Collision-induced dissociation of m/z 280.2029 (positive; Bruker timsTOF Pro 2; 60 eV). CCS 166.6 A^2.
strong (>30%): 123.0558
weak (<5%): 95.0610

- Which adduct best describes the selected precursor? [M+H]+
- Which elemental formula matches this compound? C15H25N3O2
- 2D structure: CCCOC1CCCN(C(=O)c2n[nH]c(C)c2C)CC1
